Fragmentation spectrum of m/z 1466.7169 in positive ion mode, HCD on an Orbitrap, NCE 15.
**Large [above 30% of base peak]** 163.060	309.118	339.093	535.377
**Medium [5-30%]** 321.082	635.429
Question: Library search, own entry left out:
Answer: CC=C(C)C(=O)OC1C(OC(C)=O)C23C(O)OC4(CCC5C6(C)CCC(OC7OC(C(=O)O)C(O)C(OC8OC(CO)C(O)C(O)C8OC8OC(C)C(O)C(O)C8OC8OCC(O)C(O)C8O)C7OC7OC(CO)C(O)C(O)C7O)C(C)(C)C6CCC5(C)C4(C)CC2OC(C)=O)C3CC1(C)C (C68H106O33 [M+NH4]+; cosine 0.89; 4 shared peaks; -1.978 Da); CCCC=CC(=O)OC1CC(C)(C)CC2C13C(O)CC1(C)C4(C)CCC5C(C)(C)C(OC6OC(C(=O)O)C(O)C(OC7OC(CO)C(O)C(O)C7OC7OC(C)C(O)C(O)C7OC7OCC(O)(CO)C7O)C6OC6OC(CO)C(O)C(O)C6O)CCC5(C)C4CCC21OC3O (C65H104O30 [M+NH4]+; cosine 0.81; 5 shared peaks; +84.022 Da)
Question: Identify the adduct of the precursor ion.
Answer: [M+NH4]+
Question: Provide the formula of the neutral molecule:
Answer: C69H108O32
Question: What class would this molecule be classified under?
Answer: Lipids and lipid-like molecules > Prenol lipids > Terpene glycosides
Question: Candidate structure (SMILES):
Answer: C1(O)C(O)C(CO)OC(OC2C(O)C(C(=O)O)OC(OC3CCC4(C)C(CCC5(C)C4CCC46OC(O)C7(C(O)CC54C)C(OC(=O)C(C)=CC)C(OC(=O)C(C)=CC)C(C)(C)CC76)C3(C)C)C2OC2OC(CO)C(O)C(O)C2O)C1OC1OC(C)C(O)C(O)C1OC1OCC(O)C(O)C1O
Question: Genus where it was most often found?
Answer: Maesa
